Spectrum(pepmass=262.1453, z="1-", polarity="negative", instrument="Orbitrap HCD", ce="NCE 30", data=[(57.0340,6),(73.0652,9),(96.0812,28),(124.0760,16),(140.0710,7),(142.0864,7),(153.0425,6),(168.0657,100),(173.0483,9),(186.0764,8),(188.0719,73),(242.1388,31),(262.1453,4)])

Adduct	[M-H]-
Formula	C12H22FNO4
Fragments	242.1388 C12H20NO4-; 186.0764 C8H12NO4-; 168.0657 C8H10NO3-; 142.0864 C7H12NO2-; 140.0710 C7H10NO2-; 124.0760 C7H10NO-; 96.0812 C6H10N-; 73.0652 C4H9O-
Name	4-fluoro-4-methyl-2-[methyl-[(2-methylpropan-2-yl)oxycarbonyl]amino]pentanoic acid
Smiles	OC(=O)C(CC(C)(C)F)N(C)C(=O)OC(C)(C)C
